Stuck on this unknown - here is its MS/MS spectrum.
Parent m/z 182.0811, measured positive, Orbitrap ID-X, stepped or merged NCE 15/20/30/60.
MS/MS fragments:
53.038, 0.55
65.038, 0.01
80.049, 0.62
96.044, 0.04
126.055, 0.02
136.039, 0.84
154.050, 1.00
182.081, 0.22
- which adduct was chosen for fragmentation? [M+H]+
- Calc. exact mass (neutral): 181.0739
- Precursor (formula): C9H12NO3+
- Which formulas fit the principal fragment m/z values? 154.050 C7H8NO3+; 136.039 C7H6NO2+; 96.044 C5H6NO+; 80.049 C5H6N+
- Determine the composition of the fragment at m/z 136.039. C7H6NO2+
- Which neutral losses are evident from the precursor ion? C2H4 (ethylene) to 154.050, C2H6O (ethanol) to 136.039
- What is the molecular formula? C9H11NO3
- Ring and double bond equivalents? 5
- Annotation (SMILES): CCOc1nccc(C)c1C(=O)O
